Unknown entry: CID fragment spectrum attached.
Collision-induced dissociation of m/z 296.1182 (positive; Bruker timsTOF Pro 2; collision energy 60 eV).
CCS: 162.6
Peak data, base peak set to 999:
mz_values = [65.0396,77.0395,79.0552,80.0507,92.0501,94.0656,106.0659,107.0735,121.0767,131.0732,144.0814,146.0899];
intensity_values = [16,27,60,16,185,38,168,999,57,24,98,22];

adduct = [M+H]+
formula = C12H17N5O2S
name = 2-{[5-(2-methanesulfonylpropan-2-yl)-2H-1,2,3,4-tetrazol-2-yl]methyl}-4-methylpyridine
smiles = Cc1ccnc(Cn2nnc(C(C)(C)S(C)(=O)=O)n2)c1
